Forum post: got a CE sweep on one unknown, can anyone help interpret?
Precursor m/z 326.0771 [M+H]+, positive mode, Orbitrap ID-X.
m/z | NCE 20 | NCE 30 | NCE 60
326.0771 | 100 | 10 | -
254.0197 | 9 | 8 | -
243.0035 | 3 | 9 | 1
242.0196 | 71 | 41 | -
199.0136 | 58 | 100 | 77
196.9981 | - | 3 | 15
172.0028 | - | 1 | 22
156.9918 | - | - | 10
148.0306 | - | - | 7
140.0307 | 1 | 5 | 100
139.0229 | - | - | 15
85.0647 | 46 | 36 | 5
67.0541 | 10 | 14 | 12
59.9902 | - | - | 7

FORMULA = C14H13F2N3O2S
SMILES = O=C(NCC1CCCO1)c1nnc(-c2c(F)cccc2F)s1
